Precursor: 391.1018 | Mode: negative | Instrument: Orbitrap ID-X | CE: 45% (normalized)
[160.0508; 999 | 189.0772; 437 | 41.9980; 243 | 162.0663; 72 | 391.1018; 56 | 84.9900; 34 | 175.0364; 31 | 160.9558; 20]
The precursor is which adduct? [M-H]-
Empirical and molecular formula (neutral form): C18H15F3N4O3
Formula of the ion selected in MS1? C18H14F3N4O3-
Fragment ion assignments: 84.9900 CF3O-, 41.9980 CNO-
Marker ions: 41.9980 = cyanate
Structure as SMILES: O=C(Cc1ccc(OC(F)(F)F)cc1)N1CCc2nc3cc[nH]n3c(=O)c2C1
